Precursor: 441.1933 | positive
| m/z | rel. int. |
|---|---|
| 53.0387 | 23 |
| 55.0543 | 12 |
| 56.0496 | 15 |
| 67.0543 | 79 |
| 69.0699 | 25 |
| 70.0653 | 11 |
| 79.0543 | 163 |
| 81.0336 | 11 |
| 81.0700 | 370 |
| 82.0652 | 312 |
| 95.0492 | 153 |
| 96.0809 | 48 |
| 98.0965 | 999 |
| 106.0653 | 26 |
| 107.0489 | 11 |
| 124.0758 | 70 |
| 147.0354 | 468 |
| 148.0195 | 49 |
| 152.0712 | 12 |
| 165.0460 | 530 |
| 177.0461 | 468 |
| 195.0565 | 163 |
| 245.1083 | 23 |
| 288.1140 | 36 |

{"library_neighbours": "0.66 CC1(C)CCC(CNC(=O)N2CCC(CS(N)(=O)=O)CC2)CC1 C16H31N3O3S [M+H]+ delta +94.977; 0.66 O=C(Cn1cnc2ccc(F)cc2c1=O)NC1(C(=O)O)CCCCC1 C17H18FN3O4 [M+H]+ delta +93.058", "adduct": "[M+H]+", "neutral_mass": "440.1860", "candidate_formulas": "C23H25FN4O4 (+0.1 ppm), C17H30ClF5N2O3 (-1.1 ppm), C19H32F3N2O2PS (-3.2 ppm); 88 CHNOPSFCl formulas within 5 ppm", "formula": "C23H25FN4O4", "precursor_ion": "C23H26FN4O4+", "fragments": "177.0461 C9H6FN2O+; 165.0460 C8H6FN2O+; 147.0354 C8H4FN2+; 98.0965 C6H12N+; 95.0492 C6H7O+; 82.0652 C5H8N+; 81.0700 C6H9+; 79.0543 C6H7+", "smiles": "COc1ccc(NC(=O)N2CCC(Cn3cnc4cc(F)ccc4c3=O)CC2)c(OC)c1", "instrument": "Orbitrap ID-X", "collision_energy": "NCE 60"}
